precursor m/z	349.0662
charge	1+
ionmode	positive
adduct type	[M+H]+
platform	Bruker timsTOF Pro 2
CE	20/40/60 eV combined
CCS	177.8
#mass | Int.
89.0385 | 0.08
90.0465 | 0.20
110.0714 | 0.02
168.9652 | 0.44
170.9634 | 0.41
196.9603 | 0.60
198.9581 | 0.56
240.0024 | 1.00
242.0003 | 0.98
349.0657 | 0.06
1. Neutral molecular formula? C15H17BrN4O
2. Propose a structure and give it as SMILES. n1cn(CCNC(=O)c2cc(C)cc(Br)c2)c(C2CC2)n1
3. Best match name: 3-bromo-N-[2-(3-cyclopropyl-4H-1,2,4-triazol-4-yl)ethyl]-5-methylbenzamide
